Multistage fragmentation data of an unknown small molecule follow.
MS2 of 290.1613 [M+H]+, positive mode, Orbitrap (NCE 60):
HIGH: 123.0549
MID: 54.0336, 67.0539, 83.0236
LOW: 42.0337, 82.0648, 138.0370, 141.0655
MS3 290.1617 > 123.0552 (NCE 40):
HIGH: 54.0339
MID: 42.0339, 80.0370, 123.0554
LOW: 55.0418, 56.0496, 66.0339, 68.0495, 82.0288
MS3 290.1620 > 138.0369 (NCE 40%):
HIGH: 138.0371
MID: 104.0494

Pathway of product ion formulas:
C14H20N5O2+ -(C8H13N3O)-> C6H7N2O+
{"formula": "C14H19N5O2", "smiles": "Cc1cc(C(=O)N2CCC(c3nc(C)no3)CC2)n(C)n1"}
